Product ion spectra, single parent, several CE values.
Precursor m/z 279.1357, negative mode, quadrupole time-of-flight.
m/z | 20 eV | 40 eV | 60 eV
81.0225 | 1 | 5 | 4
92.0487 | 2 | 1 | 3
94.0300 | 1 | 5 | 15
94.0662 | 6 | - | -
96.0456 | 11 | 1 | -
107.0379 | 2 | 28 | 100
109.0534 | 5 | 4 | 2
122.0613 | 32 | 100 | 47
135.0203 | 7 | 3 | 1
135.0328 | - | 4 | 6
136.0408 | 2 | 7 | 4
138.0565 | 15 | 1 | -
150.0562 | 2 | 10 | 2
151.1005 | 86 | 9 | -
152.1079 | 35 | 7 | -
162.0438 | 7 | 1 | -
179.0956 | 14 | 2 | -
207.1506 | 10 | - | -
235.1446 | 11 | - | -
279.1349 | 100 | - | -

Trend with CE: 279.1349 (C14H19N2O4-) dominant early, 107.0379 (C6H5NO-) dominant late.
adduct	[M-H]-
formula	C14H20N2O4
smiles	CCC(CC)c1cc(C(=O)N(CC(=O)O)C2CC2)on1
